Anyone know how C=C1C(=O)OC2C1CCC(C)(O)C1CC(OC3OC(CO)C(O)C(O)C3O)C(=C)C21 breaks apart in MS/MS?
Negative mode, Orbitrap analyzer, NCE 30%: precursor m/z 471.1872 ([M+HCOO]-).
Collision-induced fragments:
big peaks, >30%	44.9978 [CHO2-]
mid-size peaks, 5-30%	59.0135 [C2H3O2-], 71.0135 [C3H3O2-], 89.0242 [C3H5O3-], 101.0242 [C4H5O3-], 113.0243 [C5H5O3-], 263.1274 [C15H19O4-]
small peaks, <5%	119.0352 [C4H7O4-], 335.1114 [C17H19O7-]
